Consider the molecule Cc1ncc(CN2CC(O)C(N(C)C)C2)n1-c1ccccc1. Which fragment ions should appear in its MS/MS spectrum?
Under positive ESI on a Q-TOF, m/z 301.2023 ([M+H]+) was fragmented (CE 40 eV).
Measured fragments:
dominant, 30-100%	159.0923 [C10H11N2+], 171.0925 [C11H11N2+]
intermediate, 5-30%	98.0607 [C5H8NO+], 99.0922 [C5H11N2+], 100.0761 [C5H10NO+], 118.0655, 130.0657
minor, 0-5%	70.0653 [C4H8N+], 72.0810 [C4H10N+], 91.0549, 103.0546, 143.1182 [C7H15N2O+]
Ion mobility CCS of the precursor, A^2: 172.9
